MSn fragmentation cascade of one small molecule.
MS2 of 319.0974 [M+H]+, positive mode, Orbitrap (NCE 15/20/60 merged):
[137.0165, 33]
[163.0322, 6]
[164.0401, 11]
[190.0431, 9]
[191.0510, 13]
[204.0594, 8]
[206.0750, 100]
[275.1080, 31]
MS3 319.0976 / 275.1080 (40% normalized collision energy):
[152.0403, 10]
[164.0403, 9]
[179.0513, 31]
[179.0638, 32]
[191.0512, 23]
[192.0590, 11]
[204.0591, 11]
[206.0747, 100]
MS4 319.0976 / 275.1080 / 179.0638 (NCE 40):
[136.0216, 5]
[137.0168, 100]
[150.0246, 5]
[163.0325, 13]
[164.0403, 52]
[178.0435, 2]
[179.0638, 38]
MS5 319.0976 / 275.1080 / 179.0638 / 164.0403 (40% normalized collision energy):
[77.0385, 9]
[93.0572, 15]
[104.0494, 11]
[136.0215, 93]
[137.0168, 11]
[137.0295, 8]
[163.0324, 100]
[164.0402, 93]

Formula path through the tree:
C13H15N6O2S+, minus CO2 gives C12H15N6S+
1. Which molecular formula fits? C13H14N6O2S
2. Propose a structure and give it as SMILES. CCc1cc2c(NCCn3cc(C(=O)O)nn3)ncnc2s1
